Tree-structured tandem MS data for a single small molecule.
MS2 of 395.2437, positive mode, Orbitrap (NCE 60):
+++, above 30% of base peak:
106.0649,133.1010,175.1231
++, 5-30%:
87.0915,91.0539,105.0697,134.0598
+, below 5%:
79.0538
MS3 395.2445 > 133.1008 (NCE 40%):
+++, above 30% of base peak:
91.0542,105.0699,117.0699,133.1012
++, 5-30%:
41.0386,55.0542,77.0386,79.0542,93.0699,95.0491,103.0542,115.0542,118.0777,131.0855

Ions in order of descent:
C23H31N4O2+ -(C13H18N4O2)-> C10H13+
1. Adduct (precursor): [M+H]+
2. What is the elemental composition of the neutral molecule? C23H30N4O2
3. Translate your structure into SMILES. NC(=O)C(c1ccccc1)N1CCN(C(=O)NCc2c(C)cc(C)cc2C)CC1
